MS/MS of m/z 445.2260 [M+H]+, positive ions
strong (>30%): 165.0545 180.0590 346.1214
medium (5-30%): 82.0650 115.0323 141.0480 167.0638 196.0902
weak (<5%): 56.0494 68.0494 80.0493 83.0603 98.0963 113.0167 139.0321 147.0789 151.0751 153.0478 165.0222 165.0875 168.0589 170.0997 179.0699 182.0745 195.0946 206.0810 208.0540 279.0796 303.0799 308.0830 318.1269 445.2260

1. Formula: C23H32N4O3S
2. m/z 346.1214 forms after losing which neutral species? C6H13N
3. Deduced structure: COc1ccc(C(=O)N2CCN(c3nc(CN4CCC(C)CC4)cs3)CC2)c(OC)c1
4. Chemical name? 1-(2,4-DIMETHOXYBENZOYL)-4-{4-[(4-METHYLPIPERIDIN-1-YL)METHYL]-1,3-THIAZOL-2-YL}PIPERAZINE
5. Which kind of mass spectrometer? Orbitrap ID-X
6. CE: NCE 45%
